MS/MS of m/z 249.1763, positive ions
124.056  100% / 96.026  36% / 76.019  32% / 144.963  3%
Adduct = [M+H-H2O]+
Formula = C15H23FN2O
Fragments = 124.056 C7H7FN+; 96.026 C5H3FN+; 76.019 C5H2N+
Smiles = CC(NCC1(C(O)C(C)C)CC1)c1cncc(F)c1
Instrument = Bruker timsTOF Pro 2
Collision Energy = 40 eV
Ccs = 156.4
